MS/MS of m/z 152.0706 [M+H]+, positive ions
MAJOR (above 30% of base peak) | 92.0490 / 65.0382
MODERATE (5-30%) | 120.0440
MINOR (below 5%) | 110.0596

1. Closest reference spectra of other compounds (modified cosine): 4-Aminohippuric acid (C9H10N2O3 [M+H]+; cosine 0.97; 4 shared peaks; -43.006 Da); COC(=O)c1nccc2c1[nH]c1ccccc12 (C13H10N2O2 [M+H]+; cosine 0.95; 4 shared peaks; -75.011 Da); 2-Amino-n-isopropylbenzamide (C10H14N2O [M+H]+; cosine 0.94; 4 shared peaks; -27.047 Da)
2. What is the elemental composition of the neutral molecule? C8H9NO2
3. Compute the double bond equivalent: 5
4. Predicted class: Benzenoids / Benzene and substituted derivatives
5. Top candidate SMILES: COC(=O)c1ccccc1N
6. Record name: Methyl anthranilate
7. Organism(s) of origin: Brassica rapa
8. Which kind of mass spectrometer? Orbitrap ID-X
9. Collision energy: NCE 60
